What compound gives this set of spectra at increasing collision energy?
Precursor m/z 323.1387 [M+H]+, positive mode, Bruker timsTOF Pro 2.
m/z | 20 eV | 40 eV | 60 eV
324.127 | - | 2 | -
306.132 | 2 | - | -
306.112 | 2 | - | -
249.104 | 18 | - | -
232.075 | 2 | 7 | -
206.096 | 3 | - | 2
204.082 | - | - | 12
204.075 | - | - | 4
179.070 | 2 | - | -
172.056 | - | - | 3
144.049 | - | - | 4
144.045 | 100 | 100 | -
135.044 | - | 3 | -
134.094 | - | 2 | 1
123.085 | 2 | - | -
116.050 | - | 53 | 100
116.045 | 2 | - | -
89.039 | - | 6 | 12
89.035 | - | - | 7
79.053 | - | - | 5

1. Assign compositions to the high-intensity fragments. 249.104 C16H13N2O+; 144.045 C9H6NO+; 89.039 C7H5+
2. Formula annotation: C19H18N2O3
3. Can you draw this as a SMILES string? CCOC(=O)C(NC(=O)c1cccc2cc[nH]c12)c1ccccc1
